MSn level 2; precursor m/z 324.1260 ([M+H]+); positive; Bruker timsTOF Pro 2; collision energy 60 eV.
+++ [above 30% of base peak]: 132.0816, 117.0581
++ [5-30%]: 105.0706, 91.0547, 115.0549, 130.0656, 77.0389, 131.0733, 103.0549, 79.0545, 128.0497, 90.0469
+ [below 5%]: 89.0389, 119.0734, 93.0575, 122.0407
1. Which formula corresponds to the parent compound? C17H14FN5O
2. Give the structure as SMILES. O=C(Cn1nnc(-c2cccc(F)c2)n1)N1CCc2ccccc21
